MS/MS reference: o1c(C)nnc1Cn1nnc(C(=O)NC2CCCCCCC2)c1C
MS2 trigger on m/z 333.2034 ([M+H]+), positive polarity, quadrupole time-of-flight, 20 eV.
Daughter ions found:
# S [>30%]
109.040 [C5H5N2O+] 154.062 223.094 [C8H11N6O2+]
# M [5-30%]
111.118 [C8H15+] 126.067 [C5H8N3O+] 137.035 150.067 [C7H8N3O+] 178.062 195.088 206.068 [C8H8N5O2+] 264.171 305.198
# W [<5%]
111.056 125.036 333.204 [C16H25N6O2+]
CCS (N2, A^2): 263.2
